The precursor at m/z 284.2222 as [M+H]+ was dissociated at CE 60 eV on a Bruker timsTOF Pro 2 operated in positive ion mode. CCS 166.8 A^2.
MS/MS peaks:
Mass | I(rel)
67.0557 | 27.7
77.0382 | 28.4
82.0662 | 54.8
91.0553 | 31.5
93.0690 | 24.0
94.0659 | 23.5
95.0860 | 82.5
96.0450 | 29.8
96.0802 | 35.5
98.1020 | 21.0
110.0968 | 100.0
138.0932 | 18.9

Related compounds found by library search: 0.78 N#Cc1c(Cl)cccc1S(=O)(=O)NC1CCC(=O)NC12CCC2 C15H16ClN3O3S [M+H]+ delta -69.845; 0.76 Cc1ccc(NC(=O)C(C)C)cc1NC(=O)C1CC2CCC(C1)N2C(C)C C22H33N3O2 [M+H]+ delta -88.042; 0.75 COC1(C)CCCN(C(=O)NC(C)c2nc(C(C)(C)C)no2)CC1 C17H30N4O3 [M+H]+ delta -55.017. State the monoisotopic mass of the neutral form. 283.2147. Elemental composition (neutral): C16H29NO3. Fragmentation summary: 110.0968 C7H12N+; 96.0802 C6H10N+; 95.0860 C7H11+; 91.0553 C7H7+; 82.0662 C5H8N+. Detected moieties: amide, alcohol, piperidine. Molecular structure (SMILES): CC1C(CO)CCCN1C(=O)C1CC(C)(C)OC1(C)C.
